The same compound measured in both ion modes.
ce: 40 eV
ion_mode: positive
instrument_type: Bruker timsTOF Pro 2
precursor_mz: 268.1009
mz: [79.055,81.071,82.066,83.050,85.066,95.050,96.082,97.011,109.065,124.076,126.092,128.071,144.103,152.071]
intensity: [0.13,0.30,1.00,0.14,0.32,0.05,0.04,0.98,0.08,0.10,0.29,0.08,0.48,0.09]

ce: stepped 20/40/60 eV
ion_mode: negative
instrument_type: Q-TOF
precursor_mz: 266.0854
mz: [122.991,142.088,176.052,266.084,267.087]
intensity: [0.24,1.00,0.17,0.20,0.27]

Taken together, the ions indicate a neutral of 267.0936 from 268.1009 as [M+H]+; 267.0927 from 266.0854 as [M-H]-.
{"formula": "C13H17NO3S", "fragments": "from the [M+H]+ precursor, 144.103 C7H14NO2+; 97.011 C5H5S+; 85.066 C5H9O+; 82.066 C5H8N+; 81.071 C6H9+", "smiles": "C(=O)(O)CC1CCN(C(=O)Cc2ccsc2)CC1"}
